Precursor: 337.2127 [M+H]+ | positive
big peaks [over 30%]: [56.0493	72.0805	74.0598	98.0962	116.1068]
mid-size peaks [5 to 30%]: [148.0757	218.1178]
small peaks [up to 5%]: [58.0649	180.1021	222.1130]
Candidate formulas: C18H34ClFS (+0.1 ppm), C18H28N2O4 (+1.5 ppm), C15H29FN2O5 (-1.9 ppm), C12H29N6O3P (+4.6 ppm); 13 CHNOPSFCl formulas within 5 ppm. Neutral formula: C18H28N2O4. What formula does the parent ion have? C18H29N2O4+. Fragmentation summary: 218.1178 C13H16NO2+; 180.1021 C10H14NO2+; 148.0757 C9H10NO+; 116.1068 C6H14NO+; 98.0962 C6H12N+; 74.0598 C3H8NO+; 72.0805 C4H10N+; 56.0493 C3H6N+. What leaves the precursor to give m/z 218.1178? C5H13NO2. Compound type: Organooxygen compounds / Carbonyl compounds. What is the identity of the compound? acebutolol. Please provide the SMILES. CCCC(=O)Nc1ccc(OCC(O)CNC(C)C)c(C(C)=O)c1. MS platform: Orbitrap ID-X. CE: 45% (normalized).
